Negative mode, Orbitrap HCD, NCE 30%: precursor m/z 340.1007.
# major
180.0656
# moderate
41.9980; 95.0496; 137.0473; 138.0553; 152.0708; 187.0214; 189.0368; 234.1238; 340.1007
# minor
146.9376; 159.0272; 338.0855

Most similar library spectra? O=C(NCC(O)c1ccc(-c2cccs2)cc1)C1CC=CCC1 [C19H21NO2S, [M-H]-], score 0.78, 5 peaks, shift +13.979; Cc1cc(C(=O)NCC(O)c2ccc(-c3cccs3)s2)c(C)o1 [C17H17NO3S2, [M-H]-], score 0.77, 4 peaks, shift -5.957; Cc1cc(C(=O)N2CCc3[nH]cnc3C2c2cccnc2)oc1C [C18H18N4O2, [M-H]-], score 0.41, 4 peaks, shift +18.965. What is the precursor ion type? [M-H]-. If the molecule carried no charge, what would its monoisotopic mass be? 341.1086. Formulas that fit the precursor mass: C19H19NO3S (-1.7 ppm), C13H22Cl2FN3O2 (+2.0 ppm), C14H19F4NO2S (+2.1 ppm); 35 CHNOPSFCl formulas within 5 ppm. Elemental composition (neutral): C19H19NO3S. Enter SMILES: Cc1cc(C(=O)NCC(O)c2ccc(-c3ccsc3)cc2)c(C)o1.
